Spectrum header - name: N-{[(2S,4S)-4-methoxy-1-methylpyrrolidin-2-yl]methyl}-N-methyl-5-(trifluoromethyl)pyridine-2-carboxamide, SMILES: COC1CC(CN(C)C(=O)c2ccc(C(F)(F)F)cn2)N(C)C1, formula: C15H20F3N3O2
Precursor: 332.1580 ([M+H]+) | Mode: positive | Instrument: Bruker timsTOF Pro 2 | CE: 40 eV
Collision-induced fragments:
peaks:
- {MZ: 128.107, int: 100, annotation: "C7H14NO+"}
- {MZ: 96.081, int: 60, annotation: "C6H10N+"}
- {MZ: 94.066, int: 19, annotation: "C6H8N+"}
- {MZ: 146.022, int: 10, annotation: "C6H3F3N+"}
- {MZ: 81.058, int: 9, annotation: "C5H7N+"}
- {MZ: 82.065, int: 8, annotation: "C5H8N+"}
- {MZ: 114.091, int: 6, annotation: "C6H12NO+"}
